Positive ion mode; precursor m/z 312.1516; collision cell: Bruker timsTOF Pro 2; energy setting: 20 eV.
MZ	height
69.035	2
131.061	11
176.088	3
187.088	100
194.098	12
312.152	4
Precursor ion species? [M+H]+. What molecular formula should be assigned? C18H18FN3O. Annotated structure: Cc1ccc(F)cc1NC(=O)C(C)Cn1ncc2ccccc21. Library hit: N-(5-fluoro-2-methylphenyl)-3-(1H-indazol-1-yl)-2-methylpropanamide.
